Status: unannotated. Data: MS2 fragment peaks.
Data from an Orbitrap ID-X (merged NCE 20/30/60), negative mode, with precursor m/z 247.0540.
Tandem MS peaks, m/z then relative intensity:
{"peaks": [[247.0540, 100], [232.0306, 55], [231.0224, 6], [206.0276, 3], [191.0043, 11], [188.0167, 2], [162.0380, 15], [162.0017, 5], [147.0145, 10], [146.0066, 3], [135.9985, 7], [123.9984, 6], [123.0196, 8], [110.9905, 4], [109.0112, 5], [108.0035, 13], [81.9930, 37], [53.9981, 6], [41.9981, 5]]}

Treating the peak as [M-H]- leaves a neutral of 247.0540 + 1.0073 = 248.0613 Da.
15 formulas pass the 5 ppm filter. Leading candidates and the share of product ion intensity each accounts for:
C9H16ClF3S -0.2 ppm, 31%
C12H12N2O2S -2.7 ppm, 100%
C6H11F3N2O5 -2.9 ppm, 57%
C10H6F2N6 -3.7 ppm, 32%
Chosen: C12H12N2O2S. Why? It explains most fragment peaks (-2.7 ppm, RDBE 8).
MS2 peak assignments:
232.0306 C11H8N2O2S-, loss of a methyl radical (CH3)
231.0224 C11H7N2O2S-, loss of CH4
135.9985 C7H4OS-, loss of C5H7N2O
123.0196 C5H3N2O2-, loss of C7H8S
108.0035 C6H4S-, loss of C6H7N2O2
Chemical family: Carbonyl compounds
Identified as Enoximone (C12H12N2O2S); SMILES: CSc1ccc(C(=O)c2[nH]c(=O)[nH]c2C)cc1
